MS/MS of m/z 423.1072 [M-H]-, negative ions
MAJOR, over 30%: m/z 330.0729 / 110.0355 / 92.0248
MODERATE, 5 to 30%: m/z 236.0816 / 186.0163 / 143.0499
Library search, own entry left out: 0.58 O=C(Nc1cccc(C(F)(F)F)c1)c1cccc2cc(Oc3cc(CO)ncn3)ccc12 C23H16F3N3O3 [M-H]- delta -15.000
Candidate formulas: C22H15F3N4O2 (-0.6 ppm), C14H30FO7PS2 (-2.3 ppm), C14H27F2O8PS (+2.9 ppm), C19H25ClN4OS2 (-3.2 ppm); 121 CHNOPSFCl formulas within 5 ppm
So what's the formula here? C22H15F3N4O2
Key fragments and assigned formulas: 143.0499 C10H7O-, 110.0355 C4H4N3O-, 92.0248 C4H2N3-
Give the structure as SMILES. Nc1nccc(Oc2ccc3c(C(=O)Nc4cccc(C(F)(F)F)c4)cccc3c2)n1
Instrument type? Orbitrap ID-X
CE: NCE 45%
